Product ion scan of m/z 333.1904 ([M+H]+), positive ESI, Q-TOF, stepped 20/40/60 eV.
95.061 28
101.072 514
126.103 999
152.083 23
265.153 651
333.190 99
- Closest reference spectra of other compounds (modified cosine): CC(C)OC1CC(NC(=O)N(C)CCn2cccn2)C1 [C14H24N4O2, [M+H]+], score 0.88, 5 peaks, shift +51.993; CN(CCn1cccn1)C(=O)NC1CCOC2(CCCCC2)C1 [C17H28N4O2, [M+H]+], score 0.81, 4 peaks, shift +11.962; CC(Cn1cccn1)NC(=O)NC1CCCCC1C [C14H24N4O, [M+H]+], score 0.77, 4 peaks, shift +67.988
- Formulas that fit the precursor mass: C11H25N8O2P (-2.1 ppm), C15H23F3N4O (+2.2 ppm), C17H32O2S2 (-3.8 ppm), C10H26F2N6O2S (+7.6 ppm), C17H26F2O4 (+9.7 ppm); 28 CHNOPSFCl formulas within 10 ppm
- What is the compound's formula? C15H23F3N4O
- Precursor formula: C15H24F3N4O+
- Main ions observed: 265.153 C12H20F3N2O+, 126.103 C6H12N3+, 101.072 C4H9N2O+
- Moieties: urea; pyrazole; trifluoromethyl
- Which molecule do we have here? 3-methyl-3-[2-(1H-pyrazol-1-yl)ethyl]-1-[(1S,2S)-2-(2,2,2-trifluoroethyl)cyclohexyl]urea
- Annotated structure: CN(CCn1cccn1)C(=O)NC1CCCCC1CC(F)(F)F
